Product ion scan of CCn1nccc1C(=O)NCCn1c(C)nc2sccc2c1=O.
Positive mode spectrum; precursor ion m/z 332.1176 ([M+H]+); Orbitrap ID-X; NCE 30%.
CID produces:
(123.0550, 11)
(138.0660, 10)
(166.0974, 100)
(167.0273, 27)
(192.0598, 4)
(193.0431, 16)
